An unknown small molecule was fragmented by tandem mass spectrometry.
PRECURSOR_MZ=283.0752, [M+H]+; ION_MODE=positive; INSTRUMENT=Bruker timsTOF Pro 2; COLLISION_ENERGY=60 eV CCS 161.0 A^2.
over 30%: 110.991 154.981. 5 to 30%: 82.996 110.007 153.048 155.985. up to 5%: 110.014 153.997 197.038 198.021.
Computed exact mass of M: 282.0674. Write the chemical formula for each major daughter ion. 154.981 C6H3O3S+; 110.991 C5H3OS+; 82.996 C4H3S+. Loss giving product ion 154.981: C6H12N2O. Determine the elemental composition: C12H14N2O4S. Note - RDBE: 7. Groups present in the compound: carboxylic acid, amide, lactam, piperazine, thiophene. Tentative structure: CC1(C)C(=O)NCCN1C(=O)c1ccc(C(=O)O)s1.
